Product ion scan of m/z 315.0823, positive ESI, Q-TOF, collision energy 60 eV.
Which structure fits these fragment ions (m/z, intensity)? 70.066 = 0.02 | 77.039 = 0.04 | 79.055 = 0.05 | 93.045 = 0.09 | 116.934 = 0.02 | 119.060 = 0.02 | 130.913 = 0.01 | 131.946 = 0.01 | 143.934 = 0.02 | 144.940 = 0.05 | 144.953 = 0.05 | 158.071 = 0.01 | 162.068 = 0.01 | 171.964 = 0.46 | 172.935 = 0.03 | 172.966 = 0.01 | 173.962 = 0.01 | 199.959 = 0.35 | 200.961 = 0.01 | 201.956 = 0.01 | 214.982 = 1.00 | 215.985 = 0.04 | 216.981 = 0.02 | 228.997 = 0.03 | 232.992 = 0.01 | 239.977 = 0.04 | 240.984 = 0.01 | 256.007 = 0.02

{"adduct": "[M+H]+", "neutral_mass": "314.0742", "precursor_ion": "C12H20BrN4O+", "fragments": "239.977 C8H7BrN3O+, 214.982 C7H8BrN2O+, 199.959 C6H5BrN2O+, 171.964 C5H5BrN2+, 144.940 C3H2BrN2+, 93.045 C5H5N2+", "diagnostic_ions": "70.066 = pyrrolinium (proline/pyrrolidine immonium)", "formula": "C12H19BrN4O", "rdbe": "5", "groups": "amide, secondary amine, pyrrolidine, pyrazole, aryl bromide", "name": "4-bromo-N-methyl-3-(propan-2-yl)-N-(pyrrolidin-3-yl)-1H-pyrazole-5-carboxamide", "smiles": "CC(C)c1n[nH]c(C(=O)N(C)C2CCNC2)c1Br"}
